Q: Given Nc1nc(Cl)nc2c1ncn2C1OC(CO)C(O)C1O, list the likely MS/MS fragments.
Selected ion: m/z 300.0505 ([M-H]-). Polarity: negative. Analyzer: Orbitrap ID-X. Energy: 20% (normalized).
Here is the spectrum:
strong (>30%): 300.0495 [C10H11ClN5O4-] 168.0077 [C5H3ClN5-]
medium (5-30%): 264.0729 [C10H10N5O4-] 132.0312 [C5H2N5-]
